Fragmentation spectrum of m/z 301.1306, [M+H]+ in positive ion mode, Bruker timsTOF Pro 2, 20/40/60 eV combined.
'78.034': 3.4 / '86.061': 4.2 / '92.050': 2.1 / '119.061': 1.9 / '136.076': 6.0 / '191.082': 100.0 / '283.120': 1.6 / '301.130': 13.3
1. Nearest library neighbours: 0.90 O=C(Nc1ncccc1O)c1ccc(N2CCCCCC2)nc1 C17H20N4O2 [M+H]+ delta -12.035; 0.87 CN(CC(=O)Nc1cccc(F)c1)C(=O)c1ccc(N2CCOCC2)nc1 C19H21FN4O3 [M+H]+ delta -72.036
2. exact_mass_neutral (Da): 300.1222
3. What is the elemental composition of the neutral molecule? C15H16N4O3
4. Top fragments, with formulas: 191.082 C10H11N2O2+; 86.061 C4H8NO+; 78.034 C5H4N+
5. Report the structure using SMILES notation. O=C(Nc1ncccc1O)c1ccc(N2CCOCC2)nc1
